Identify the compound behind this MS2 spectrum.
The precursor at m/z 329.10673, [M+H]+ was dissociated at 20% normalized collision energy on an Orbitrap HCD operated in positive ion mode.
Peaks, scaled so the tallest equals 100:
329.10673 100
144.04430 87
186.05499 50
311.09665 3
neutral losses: H2O (water) to 311.09665
formula: C16H16N4O2S
smiles: Cc1onc(-c2ccccc2)c1C(=O)Nc1nnc(C(C)C)s1
